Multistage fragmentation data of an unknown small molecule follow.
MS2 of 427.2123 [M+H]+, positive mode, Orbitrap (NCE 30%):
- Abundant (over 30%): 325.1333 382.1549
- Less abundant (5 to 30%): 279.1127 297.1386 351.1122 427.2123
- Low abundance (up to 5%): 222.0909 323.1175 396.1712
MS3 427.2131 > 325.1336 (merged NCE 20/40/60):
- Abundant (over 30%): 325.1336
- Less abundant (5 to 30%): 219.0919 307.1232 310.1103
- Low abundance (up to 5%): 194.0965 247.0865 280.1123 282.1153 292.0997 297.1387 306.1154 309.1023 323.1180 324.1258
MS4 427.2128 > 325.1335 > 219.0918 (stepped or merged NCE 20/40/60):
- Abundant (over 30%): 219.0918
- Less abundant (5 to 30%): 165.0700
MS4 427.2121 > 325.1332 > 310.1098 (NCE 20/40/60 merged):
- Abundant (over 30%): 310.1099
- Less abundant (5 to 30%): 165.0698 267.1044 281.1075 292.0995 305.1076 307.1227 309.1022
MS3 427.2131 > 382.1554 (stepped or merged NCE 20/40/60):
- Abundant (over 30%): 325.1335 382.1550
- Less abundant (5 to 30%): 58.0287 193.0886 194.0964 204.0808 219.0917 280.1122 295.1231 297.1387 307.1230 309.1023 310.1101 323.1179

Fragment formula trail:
C26H27N4O2+ -(C4H10N2O)-> C22H17N2O+ -(C7H6O)-> C15H11N2+
C26H27N4O2+ -(C4H10N2O)-> C22H17N2O+ -(CH3)-> C21H14N2O+
C26H27N4O2+ -(C2H7N)-> C24H20N3O2+
- Proposed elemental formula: C26H26N4O2
- Propose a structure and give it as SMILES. CN(C)Cc1cccc(N=C(c2ccccc2)c2c(O)[nH]c3cc(C(=O)NC)ccc23)c1
- Proper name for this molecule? MEK inhibitor
